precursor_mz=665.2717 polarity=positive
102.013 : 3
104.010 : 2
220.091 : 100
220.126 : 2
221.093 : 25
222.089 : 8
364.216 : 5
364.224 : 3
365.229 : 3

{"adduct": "[2M+H]+", "formula": "C16H20N4O2S", "groups": "amide, benzene ring", "smiles": "CC(=O)NC(C)C(=O)Nc1nnc(C(C)(C)c2ccccc2)s1", "instrument": "Bruker timsTOF Pro 2", "collision_energy": "60 eV", "ccs": "259.0"}
